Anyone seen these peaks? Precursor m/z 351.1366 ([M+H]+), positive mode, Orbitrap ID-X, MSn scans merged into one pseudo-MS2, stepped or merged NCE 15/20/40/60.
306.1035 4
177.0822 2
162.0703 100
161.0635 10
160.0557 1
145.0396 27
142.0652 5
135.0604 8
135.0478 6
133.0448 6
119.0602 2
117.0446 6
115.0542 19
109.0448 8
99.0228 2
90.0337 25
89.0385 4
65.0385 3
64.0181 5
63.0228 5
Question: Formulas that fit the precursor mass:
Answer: C18H15FN6O (+0.5 ppm), C10H25ClFN4O4P (+2.1 ppm), C19H23ClO4 (+2.4 ppm); 44 CHNOPSFCl formulas within 5 ppm
Question: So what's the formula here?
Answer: C18H15FN6O
Question: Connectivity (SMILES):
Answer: O=C(NCCc1c[nH]c2ccc(F)cc12)c1ccccc1-n1cnnn1
